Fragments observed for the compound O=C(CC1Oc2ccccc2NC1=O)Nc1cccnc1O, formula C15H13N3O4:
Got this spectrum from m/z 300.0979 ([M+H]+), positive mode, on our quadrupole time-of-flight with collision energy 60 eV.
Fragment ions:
strong (>30%): 93.0448 [C5H5N2+] 120.0449 [C7H6NO+]
medium (5-30%): 93.0336 [C6H5O+] 111.0557 [C5H7N2O+] 148.0398 [C8H6NO2+]
weak (<5%): 65.0383 [C5H5+] 92.0498 [C6H6N+]
